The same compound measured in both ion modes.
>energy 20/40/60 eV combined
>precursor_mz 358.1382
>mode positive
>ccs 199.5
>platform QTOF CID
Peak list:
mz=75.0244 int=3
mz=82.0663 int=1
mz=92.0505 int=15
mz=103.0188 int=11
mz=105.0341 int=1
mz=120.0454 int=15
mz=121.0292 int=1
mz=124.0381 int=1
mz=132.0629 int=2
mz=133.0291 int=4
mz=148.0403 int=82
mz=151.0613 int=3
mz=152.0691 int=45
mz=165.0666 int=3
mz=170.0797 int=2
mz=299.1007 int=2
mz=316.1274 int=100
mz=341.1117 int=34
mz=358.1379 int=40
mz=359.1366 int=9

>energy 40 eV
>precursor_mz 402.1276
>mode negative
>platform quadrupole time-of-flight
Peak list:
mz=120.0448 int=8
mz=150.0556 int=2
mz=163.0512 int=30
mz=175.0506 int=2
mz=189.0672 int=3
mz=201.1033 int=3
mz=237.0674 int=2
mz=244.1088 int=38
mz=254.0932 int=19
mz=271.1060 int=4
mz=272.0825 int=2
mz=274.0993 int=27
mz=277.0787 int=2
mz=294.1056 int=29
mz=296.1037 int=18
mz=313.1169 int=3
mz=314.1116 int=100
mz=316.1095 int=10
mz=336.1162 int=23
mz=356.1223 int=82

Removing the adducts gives 357.1309 from 358.1382 as [M+H]+, 357.1294 from 402.1276 as [M+HCOO]-.
1. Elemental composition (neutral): C16H18F3N3O3
2. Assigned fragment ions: from the [M+HCOO]- precursor, 356.1223 C16H17F3N3O3-; 314.1116 C14H15F3N3O2-; 294.1056 C14H14F2N3O2-; 244.1088 C13H14N3O2-; 163.0512 C8H7N2O2-
3. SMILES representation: CC(=O)N1CC(NC(=O)c2cccc(C(N)=O)c2)CCC1C(F)(F)F
